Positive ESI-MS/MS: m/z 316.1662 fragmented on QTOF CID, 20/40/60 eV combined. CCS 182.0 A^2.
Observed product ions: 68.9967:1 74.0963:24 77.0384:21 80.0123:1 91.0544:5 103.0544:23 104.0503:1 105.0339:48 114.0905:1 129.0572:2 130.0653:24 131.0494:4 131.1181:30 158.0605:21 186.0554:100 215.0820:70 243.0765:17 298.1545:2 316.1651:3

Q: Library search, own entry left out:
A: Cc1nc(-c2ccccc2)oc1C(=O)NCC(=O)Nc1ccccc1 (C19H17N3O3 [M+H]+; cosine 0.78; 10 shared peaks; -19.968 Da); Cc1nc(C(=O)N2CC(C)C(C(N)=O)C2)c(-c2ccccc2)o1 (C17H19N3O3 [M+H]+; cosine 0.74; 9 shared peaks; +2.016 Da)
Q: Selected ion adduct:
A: [M+H]+
Q: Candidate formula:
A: C17H21N3O3
Q: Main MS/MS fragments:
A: 215.0820 C12H11N2O2+; 186.0554 C11H8NO2+; 131.1181 C6H15N2O+; 130.0653 C9H8N+; 74.0963 C4H12N+
Q: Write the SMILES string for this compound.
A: CC(C)CNC(=O)CNC(=O)Cc1cc(-c2ccccc2)on1
Q: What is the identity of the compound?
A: N-(2-methylpropyl)-2-[2-(5-phenyl-1,2-oxazol-3-yl)acetamido]acetamide
